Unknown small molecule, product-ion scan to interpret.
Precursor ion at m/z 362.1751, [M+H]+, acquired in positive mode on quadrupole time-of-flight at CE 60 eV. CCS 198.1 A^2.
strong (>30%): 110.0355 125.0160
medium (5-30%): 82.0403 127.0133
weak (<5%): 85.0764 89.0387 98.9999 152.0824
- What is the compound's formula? C18H24ClN5O
- Give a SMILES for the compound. CC(C)n1ccc(NC(=O)N2CCN(Cc3ccc(Cl)cc3)CC2)n1
